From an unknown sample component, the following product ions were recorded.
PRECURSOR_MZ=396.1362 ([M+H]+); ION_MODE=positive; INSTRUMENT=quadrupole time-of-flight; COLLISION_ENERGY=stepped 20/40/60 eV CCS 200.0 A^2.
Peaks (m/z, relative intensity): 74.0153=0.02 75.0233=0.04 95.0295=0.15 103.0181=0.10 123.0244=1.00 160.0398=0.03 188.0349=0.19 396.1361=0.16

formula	C21H18FN3O4
name	5-[4-(2-fluorobenzoyl)piperazine-1-carbonyl]-2-methyl-2,3-dihydro-1H-isoindole-1,3-dione
smiles	CN1C(=O)c2ccc(C(=O)N3CCN(C(=O)c4ccccc4F)CC3)cc2C1=O
